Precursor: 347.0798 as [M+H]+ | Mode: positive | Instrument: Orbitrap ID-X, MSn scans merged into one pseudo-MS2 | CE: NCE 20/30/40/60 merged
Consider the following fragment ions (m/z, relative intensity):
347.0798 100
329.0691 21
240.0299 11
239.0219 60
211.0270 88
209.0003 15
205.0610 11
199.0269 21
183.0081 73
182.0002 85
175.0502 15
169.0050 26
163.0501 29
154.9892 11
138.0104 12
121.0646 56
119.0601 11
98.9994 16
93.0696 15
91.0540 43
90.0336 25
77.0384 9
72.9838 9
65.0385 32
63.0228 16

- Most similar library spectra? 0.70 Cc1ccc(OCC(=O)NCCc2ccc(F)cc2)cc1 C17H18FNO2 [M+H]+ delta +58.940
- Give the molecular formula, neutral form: C17H15ClN2O4
- Ring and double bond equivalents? 11
- What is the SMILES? Cc1ccc(OCC(=O)NN=Cc2cc3c(cc2Cl)OCO3)cc1
